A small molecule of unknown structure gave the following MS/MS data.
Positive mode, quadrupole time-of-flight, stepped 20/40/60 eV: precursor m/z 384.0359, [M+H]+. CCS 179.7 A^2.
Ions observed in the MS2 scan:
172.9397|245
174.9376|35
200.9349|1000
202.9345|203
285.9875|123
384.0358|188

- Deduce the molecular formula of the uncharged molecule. C15H15BrFN3O3
- Structure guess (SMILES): CCc1nnc(C2CC(O)CN2C(=O)c2ccc(F)c(Br)c2)o1
